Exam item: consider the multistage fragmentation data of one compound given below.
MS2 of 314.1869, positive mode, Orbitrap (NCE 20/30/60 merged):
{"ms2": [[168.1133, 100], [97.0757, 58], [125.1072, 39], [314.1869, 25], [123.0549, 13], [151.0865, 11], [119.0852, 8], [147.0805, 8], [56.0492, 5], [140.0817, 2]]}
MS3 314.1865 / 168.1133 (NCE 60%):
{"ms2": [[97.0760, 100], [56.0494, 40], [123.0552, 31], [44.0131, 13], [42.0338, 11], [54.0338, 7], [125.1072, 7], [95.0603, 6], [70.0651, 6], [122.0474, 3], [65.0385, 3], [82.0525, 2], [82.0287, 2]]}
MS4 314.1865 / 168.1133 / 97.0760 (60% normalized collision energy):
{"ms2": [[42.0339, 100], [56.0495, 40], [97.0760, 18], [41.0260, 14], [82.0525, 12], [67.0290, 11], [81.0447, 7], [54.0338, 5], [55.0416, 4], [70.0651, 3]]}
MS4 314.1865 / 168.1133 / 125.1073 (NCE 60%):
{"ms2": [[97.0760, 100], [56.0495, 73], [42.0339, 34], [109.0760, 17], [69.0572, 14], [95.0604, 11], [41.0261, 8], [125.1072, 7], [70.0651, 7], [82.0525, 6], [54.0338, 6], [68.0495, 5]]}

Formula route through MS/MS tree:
C18H24N3O2+, minus C10H10O gives C8H14N3O+, minus C3H5NO gives C5H9N2+
C18H24N3O2+, minus C10H10O gives C8H14N3O+, minus CHNO gives C7H13N2+
- Which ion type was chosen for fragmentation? [M+H]+
- MolecularFormula: C18H23N3O2
- Assigned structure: CCn1nc(C)c(C(=O)NC2COc3c2ccc(C)c3C)c1C
